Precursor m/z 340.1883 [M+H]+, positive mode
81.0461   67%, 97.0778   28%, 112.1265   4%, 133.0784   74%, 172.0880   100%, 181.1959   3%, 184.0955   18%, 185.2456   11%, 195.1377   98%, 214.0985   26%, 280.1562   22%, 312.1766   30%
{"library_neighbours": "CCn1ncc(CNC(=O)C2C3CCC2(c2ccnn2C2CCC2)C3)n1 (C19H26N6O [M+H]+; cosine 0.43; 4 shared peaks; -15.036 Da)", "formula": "C17H21N7O", "precursor_ion": "C17H22N7O+", "rdbe": "11", "smiles": "COC1CC(c2nc(-c3cccnc3)c[nH]2)N(Cc2cnnn2C)C1", "instrument": "Bruker timsTOF Pro 2", "collision_energy": "20/40/60 eV combined", "ccs": "197.6"}
